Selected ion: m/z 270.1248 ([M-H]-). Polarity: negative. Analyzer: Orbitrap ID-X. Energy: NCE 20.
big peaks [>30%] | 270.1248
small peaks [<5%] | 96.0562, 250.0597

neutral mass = 271.1321
formula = C15H17N3O2
groups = amide; benzene ring; pyrazole
smiles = Cn1cc(NC(=O)c2cccc(C3CCOC3)c2)cn1
